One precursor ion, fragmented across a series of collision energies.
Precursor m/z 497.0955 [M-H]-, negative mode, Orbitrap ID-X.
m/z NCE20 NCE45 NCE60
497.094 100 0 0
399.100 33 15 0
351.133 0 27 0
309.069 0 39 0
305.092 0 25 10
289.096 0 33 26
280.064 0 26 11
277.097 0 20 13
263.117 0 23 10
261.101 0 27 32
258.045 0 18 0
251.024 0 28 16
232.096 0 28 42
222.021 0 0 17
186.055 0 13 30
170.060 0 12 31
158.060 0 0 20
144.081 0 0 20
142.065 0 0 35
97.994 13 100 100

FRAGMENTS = 280.064 C13H14NO4S-
FORMULA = C23H22N4O5S2
SMILES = c1ccccc1N1C(=O)C(Nc2ccc(S(=O)(=O)Nc3nccs3)cc2)=CC1(C)C(=O)OCC
